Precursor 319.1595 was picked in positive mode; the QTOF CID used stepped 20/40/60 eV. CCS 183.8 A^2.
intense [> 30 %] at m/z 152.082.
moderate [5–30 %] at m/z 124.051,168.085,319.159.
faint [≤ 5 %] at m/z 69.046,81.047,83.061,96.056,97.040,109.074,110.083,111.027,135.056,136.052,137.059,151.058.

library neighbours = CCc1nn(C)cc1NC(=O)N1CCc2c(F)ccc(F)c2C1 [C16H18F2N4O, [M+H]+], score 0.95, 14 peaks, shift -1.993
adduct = [M+H]+
candidate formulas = C17H28Cl2O (+1.6 ppm), C16H22N4OS (+2.5 ppm), C10H24F2N4O3S (-4.7 ppm); 33 CHNOPSFCl formulas within 10 ppm
formula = C16H22N4OS
fragments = 168.085 C9H14NS+, 152.082 C7H10N3O+, 151.058 C9H11S+, 124.051 C5H6N3O+
name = 4-ethyl-N-(3-ethyl-1-methyl-1H-pyrazol-4-yl)-4H,5H,6H,7H-thieno[3,2-c]pyridine-5-carboxamide
smiles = CCc1nn(C)cc1NC(=O)N1CCc2sccc2C1CC
